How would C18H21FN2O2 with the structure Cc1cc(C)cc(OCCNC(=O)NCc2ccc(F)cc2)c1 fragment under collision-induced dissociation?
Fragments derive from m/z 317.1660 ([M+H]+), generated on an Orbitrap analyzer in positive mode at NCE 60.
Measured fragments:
[
[44.049 44] C2H6N+
[91.054 19] C7H7+
[93.070 5] C7H9+
[109.044 100] C7H6F+
[119.060 4] C7H7N2+
[121.064 13] C8H9O+
[123.080 13] C8H11O+
[175.086 2] C10H11N2O+
]
